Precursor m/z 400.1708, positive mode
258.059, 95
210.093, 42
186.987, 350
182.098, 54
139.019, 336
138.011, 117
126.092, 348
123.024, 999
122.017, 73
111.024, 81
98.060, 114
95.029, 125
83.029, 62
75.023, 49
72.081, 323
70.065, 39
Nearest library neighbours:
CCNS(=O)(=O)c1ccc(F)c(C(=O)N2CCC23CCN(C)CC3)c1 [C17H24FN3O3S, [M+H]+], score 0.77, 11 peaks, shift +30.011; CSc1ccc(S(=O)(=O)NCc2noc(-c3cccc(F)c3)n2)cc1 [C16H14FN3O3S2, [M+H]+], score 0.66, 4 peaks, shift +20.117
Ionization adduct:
[M+H]+
Possible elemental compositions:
C18H26FN3O4S (+1.8 ppm), C18H21N7O4 (-5.0 ppm), C26H25NOS (-5.4 ppm), C16H32Cl2N3O2P (+6.5 ppm), C17H29F3NO2PS (+6.6 ppm); 104 CHNOPSFCl formulas within 10 ppm
Which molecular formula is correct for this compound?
C18H26FN3O4S
Fragment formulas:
186.987 C7H4FO3S+, 126.092 C7H12NO+, 123.024 C7H4FO+
Key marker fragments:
70.065 = pyrrolinium (proline/pyrrolidine immonium)
Substructure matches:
amide; sulfonamide; benzene ring; pyrrolidine; aryl fluoride
What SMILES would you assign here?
CCN(CC)S(=O)(=O)c1ccc(F)c(C(=O)NCCC(=O)N2CCCC2)c1
Which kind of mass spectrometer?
Bruker timsTOF Pro 2
Collision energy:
60 eV
Collision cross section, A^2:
202.3
